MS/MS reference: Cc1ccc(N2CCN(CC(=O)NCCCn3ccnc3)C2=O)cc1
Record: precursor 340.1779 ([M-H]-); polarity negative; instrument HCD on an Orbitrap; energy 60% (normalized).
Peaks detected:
S 30-100%: 67.0295
M 5-30%: 206.0798, 41.9980, 207.0903
